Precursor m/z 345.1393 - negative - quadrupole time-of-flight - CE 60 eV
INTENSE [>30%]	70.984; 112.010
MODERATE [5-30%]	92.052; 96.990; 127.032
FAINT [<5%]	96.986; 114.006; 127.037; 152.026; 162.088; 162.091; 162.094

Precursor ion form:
[M-H]-
What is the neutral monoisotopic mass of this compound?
346.1463
Parent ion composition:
C17H21N4O2S-
Which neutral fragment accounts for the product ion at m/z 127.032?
C12H14N2O2
Which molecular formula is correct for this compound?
C17H22N4O2S
What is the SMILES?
CCCC(=O)Nc1ccc(CNC(=O)c2c(C)nsc2NC)cc1
What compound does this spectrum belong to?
N-[(4-butanamidophenyl)methyl]-3-methyl-5-(methylamino)-1,2-thiazole-4-carboxamide
